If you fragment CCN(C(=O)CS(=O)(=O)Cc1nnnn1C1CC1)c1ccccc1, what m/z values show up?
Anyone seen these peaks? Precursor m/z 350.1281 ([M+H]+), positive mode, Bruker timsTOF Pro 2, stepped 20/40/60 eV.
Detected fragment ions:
strong (>30%): 120.045 148.077 95.061 350.129 122.097 93.058 229.039 92.055 77.039 267.080
medium (5-30%): 106.066 176.108 168.049 162.092 163.100
Ion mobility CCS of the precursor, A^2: 176.8
